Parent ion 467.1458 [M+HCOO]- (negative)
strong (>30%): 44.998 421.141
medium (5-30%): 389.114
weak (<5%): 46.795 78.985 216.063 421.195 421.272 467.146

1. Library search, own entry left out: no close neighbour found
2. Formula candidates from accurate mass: C22H28FO3PS (-1.1 ppm), C24H20F6 (+1.6 ppm), C18H25F3N2O4S (-2.6 ppm), C11H25F3N8O2S2 (-4.3 ppm), C21H27O7P (-4.4 ppm); 99 CHNOPSFCl formulas within 5 ppm
3. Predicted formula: C18H25F3N2O4S
4. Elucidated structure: COC1(CNC(=O)CCc2ccc(C(F)(F)F)cc2)CCN(S(C)(=O)=O)CC1
5. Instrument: Orbitrap ID-X
6. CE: 20% (normalized)
